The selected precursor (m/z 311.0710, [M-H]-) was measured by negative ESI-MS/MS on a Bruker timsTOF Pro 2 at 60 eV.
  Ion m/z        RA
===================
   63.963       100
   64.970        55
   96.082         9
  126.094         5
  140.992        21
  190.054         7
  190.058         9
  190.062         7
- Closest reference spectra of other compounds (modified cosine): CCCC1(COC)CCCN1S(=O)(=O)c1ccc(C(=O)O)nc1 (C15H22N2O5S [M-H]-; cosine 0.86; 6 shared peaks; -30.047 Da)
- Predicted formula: C13H16N2O5S
- What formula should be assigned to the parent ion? C13H15N2O5S-
- Assign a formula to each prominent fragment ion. 190.058 C10H10N2S-, 190.054 C7H12NO3S-, 126.094 C7H12NO-, 96.082 C6H10N-, 64.970 HO2S-, 63.963 O2S-
- What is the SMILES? CC12COCC1CN(S(=O)(=O)c1ccc(C(=O)O)nc1)C2
